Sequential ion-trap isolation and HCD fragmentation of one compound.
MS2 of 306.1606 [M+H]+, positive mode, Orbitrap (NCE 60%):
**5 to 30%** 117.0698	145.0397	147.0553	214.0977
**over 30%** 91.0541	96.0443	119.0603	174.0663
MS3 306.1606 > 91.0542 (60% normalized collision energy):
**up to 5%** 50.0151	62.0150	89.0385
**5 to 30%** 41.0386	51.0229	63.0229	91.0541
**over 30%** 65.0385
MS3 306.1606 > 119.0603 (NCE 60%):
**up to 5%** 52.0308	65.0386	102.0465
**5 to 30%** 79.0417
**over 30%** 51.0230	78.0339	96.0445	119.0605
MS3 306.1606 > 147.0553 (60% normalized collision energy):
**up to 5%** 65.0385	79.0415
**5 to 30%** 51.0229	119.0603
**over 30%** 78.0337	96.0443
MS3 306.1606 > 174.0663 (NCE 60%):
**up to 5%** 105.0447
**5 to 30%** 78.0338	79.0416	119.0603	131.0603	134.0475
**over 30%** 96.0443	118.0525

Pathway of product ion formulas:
C19H20N3O+ -(C12H13N3O)-> C7H7+
C19H20N3O+ -(C12H13NO)-> C7H7N2+
C19H20N3O+ -(C11H13N)-> C8H7N2O+
C19H20N3O+ -(C10H12)-> C9H8N3O+
formula: C19H19N3O
smiles: O=C(c1cnc2ccccn12)N1CCC(Cc2ccccc2)C1
